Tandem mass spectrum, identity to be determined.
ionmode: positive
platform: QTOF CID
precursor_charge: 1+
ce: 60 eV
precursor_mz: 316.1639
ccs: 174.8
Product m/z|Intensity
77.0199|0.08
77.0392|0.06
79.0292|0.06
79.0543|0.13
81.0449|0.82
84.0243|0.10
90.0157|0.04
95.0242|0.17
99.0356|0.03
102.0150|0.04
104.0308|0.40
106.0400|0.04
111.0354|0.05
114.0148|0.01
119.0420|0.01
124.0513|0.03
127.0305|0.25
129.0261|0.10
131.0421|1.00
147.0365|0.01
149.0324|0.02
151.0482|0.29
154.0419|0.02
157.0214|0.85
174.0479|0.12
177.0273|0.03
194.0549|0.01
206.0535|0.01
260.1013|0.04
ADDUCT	[M+H]+
NEUTRAL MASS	315.1558
PRECURSOR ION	C15H21F3N3O+
FRAGMENTS	157.0214 C6H3F2N2O+; 151.0482 C5H6F3N2+; 81.0449 C4H5N2+
FORMULA	C15H20F3N3O
GROUPS	amide, pyrazole, trifluoromethyl
SMILES	O=C(NCC1(C2CCC2)CCC1)c1ccnn1CC(F)(F)F
